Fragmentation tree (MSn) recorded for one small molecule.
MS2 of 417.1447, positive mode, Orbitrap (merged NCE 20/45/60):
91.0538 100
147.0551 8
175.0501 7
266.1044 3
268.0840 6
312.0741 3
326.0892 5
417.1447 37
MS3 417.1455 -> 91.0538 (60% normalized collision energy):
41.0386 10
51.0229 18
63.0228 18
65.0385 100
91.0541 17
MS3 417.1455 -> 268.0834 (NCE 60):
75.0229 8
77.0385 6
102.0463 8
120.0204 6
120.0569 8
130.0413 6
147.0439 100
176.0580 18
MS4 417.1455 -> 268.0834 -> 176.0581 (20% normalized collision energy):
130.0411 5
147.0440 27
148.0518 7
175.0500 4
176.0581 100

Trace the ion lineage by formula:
C24H21N2O5+ -(C17H14N2O5)-> C7H7+
C24H21N2O5+ -(C9H9O2)-> C15H12N2O3+ -(C6H4O)-> C9H8N2O2+
PRECURSOR_TYPE: [M+H]+. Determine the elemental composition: C24H20N2O5. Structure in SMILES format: c1ccc(COc2ccc(-c3[nH]ncc3Oc3ccc(C(=O)OC)cc3)c(O)c2)cc1. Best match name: methyl 4-({3-[4-(benzyloxy)-2-hydroxyphenyl]-1H-pyrazol-4-yl}oxy)benzoate.
